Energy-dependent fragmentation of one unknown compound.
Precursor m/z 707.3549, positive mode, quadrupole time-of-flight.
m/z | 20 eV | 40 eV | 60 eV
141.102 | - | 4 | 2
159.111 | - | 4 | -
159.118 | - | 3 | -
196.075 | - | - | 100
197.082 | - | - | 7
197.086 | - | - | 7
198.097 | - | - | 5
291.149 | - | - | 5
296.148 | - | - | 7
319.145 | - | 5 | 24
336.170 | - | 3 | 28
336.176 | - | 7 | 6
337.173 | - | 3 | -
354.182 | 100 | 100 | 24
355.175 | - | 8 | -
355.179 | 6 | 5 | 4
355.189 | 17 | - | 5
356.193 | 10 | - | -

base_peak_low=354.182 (C20H24N3O3+); base_peak_high=196.075 (C13H10NO+)
What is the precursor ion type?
[2M+H]+
MS2 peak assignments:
354.182 C20H24N3O3+, 336.170 C20H22N3O2+, 319.145 C20H19N2O2+, 196.075 C13H10NO+
Give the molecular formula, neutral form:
C20H23N3O3
Best-matching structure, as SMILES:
Cc1ccc(-c2cncc(C(=O)N3CCCC(O)(CC(N)=O)C3)c2)cc1
